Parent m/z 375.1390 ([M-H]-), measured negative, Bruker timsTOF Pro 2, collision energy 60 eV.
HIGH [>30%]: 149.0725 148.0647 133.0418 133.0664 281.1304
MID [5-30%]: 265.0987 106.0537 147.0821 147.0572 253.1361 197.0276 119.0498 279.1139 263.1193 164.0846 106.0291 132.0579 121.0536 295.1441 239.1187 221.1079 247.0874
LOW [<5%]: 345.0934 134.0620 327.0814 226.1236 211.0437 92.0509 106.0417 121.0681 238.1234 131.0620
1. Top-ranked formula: C19H24N2O4S
2. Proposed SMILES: COc1cc(C)c(C(C)C)cc1S(=O)(=O)Nc1ccc(NC(C)=O)cc1
